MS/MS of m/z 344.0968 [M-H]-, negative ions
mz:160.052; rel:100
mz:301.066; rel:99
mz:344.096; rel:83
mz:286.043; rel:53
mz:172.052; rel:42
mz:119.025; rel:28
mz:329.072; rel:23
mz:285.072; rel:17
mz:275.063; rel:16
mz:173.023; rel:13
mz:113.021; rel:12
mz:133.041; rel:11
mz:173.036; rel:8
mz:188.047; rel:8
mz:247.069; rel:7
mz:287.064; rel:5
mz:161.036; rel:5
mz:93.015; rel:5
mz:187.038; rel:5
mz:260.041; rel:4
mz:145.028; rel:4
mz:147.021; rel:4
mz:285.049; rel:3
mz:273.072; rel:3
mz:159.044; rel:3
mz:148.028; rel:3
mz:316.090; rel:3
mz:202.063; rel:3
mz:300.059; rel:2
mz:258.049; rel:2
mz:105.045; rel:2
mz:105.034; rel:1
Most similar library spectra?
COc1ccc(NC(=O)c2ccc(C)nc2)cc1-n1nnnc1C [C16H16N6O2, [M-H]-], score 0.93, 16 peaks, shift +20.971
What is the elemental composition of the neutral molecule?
C16H13F2N5O2
Substructure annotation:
amide; methoxy; benzene ring; aryl fluoride
Give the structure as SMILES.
COc1ccc(NC(=O)c2ccc(F)c(F)c2)cc1-n1nnnc1C
Compound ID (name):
3,4-difluoro-N-[4-methoxy-3-(5-methyl-1H-1,2,3,4-tetrazol-1-yl)phenyl]benzamide
MS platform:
Bruker timsTOF Pro 2
Energy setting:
stepped 20/40/60 eV
CCS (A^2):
179.5
